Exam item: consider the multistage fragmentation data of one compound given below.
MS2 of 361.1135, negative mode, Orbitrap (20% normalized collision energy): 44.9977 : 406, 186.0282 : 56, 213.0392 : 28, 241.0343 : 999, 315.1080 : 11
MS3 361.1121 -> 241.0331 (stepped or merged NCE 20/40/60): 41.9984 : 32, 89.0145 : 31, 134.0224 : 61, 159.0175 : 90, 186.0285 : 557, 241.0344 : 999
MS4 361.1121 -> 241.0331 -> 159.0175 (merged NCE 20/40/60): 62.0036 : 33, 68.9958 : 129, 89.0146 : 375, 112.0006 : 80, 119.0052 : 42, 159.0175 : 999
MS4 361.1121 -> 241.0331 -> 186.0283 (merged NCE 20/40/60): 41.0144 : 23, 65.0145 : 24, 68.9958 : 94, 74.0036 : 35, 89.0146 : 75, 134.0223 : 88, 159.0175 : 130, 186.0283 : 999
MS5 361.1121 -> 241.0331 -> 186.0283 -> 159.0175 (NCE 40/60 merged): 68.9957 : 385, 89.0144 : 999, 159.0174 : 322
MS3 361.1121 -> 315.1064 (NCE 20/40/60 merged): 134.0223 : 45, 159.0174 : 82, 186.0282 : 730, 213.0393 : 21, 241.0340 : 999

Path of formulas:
C14H16F3N4O4- -(CH2O2)-> C13H14F3N4O2-
Which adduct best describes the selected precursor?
[M+HCOO]-
Anyone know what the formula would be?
C13H15F3N4O2
Known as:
tert-butyl n-{[7-(trifluoromethyl)-[1,2,4]triazolo[4,3-a]pyridin-3-yl]methyl}carbamate
Assigned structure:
CC(C)(C)OC(=O)NCc1nnc2cc(C(F)(F)F)ccn12
